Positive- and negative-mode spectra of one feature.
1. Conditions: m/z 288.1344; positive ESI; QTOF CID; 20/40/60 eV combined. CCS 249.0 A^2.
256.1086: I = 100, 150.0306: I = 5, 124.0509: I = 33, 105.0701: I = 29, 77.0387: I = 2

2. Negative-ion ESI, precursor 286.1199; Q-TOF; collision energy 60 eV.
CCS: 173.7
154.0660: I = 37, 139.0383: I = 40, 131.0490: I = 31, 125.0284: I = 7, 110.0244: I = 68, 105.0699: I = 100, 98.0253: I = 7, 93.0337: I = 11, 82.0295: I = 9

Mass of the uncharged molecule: 287.1271 from 288.1344 as [M+H]+, 287.1272 from 286.1199 as [M-H]-.
Molecular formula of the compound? C15H17N3O3
What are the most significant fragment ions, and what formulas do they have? from the [M-H]- precursor, 131.0490 C9H7O-; 110.0244 C5H4NO2-; 105.0699 C8H9-
SMILES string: COC(=O)c1cc(NC(=O)Cc2ccccc2C)n(C)n1
What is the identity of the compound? methyl 1-methyl-5-[2-(2-methylphenyl)acetamido]-1H-pyrazole-3-carboxylate
